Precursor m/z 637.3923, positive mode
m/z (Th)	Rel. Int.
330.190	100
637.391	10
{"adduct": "[2M+Na]+", "neutral_mass": "307.2008", "formula": "C15H25N5O2", "fragments": "330.190 C15H25N5NaO2+", "instrument": "Bruker timsTOF Pro 2", "collision_energy": "20 eV", "ccs": "248.5"}
